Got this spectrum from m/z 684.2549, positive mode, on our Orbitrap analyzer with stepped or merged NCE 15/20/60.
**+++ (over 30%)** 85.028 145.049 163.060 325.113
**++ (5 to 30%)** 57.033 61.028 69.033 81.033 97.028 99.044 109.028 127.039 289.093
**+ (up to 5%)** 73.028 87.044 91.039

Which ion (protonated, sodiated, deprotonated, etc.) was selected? [M+NH4]+. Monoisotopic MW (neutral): 666.2219. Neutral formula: C24H42O21. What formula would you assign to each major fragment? 325.113 C12H21O10+; 163.060 C6H11O5+; 145.049 C6H9O4+; 127.039 C6H7O3+; 97.028 C5H5O2+; 85.028 C4H5O2+; 69.033 C4H5O+; 61.028 C2H5O2+. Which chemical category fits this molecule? Organic oxygen compounds > Organooxygen compounds > Carbohydrates and carbohydrate conjugates. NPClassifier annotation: Carbohydrates > Saccharides. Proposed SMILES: OCC1OC(OCC2OC(OCC3OC(OCC4OC(O)C(O)C(O)C4O)C(O)C(O)C3O)C(O)C(O)C2O)C(O)C(O)C1O. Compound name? Isomaltotetraose. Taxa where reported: Lentinula edodes.
